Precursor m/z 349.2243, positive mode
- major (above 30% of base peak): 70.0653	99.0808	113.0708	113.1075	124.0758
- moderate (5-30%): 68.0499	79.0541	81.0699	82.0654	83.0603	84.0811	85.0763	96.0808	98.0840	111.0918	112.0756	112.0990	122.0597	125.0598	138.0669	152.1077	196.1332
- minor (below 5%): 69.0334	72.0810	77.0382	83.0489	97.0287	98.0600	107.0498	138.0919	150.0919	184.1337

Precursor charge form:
[M+H]+
Which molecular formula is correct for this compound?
C18H28N4O3
Deduce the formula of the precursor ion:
C18H29N4O3+
Assign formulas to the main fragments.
124.0758 C7H10NO+, 113.1075 C6H13N2+, 99.0808 C6H11O+, 84.0811 C5H10N+, 70.0653 C4H8N+
Assigned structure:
CC1OCCCC1C(=O)N1CCCN(Cc2noc(C3CC3)n2)CC1
Which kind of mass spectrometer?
Bruker timsTOF Pro 2
Energy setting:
60 eV
Collision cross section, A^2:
183.2
